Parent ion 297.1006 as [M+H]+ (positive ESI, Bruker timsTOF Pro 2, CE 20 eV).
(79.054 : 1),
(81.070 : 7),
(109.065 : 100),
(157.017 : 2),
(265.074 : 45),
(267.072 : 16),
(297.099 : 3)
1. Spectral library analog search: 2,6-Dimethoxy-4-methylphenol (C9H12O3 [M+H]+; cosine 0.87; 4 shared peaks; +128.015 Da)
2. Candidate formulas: C14H17ClN2O3 (+1.9 ppm), C8H18ClN6O2P (+5.4 ppm), C14H17ClF4 (-7.3 ppm), C10H21N2O4PS (-8.9 ppm), C11H21ClN2O3S (-9.5 ppm); 41 CHNOPSFCl formulas within 10 ppm
3. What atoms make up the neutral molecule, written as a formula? C14H17ClN2O3
4. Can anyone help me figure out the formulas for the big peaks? 265.074 C13H14ClN2O2+, 109.065 C7H9O+, 81.070 C6H9+
5. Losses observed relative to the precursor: CH4O (methanol) to 265.074
6. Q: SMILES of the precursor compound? C1CCC(NC(=O)c2ccc(Cl)cn2)C(C(=O)OC)C1
7. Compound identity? methyl 2-(5-chloropyridine-2-amido)cyclohexane-1-carboxylate
